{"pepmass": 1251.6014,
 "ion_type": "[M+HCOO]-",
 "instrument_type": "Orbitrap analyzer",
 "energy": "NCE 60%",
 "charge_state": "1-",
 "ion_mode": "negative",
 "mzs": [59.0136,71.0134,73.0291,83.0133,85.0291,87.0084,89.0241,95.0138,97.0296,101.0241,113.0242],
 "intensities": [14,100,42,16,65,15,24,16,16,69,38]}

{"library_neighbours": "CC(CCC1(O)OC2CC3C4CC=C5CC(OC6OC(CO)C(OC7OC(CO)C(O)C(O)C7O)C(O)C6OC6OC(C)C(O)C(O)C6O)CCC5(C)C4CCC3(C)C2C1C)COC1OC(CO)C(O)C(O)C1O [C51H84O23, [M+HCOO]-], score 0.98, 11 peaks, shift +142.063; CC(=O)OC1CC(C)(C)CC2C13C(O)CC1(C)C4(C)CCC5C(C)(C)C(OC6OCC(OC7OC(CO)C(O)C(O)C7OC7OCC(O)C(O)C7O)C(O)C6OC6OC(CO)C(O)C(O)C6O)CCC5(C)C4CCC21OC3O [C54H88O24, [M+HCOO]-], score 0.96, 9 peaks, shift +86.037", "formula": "C58H94O26", "precursor_ion": "C59H95O28-", "fragments": "101.0241 C4H5O3-; 85.0291 C4H5O2-; 71.0134 C3H3O2-", "rdbe": "12", "class": "Steroidal glycosides", "np_class": "Terpenoids; Steroids; Pregnane steroids", "smiles": "CC=C(C)C(=O)OC1C(C)OC(OC2C(C)OC(OC3CCC4(C)C(=CCC5C4CCC4(C)C(C(C)OC6OC(COC7OC(COC8OC(CO)C(O)C(O)C8O)C(O)C(O)C7O)C(O)C(O)C6O)CCC54O)C3)CC2OC)C(O)C1OC", "name": "Hoodigoside L", "main_family": "Apocynaceae"}
